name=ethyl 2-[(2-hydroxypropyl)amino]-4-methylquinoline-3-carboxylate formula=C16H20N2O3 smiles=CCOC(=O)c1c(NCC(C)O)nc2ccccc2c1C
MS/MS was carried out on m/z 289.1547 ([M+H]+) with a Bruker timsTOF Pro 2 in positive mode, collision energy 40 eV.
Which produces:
> 30 % at m/z 115.0546	142.0655	183.0920	225.1027.
5–30 % at m/z 167.0734	170.0604	197.1075.
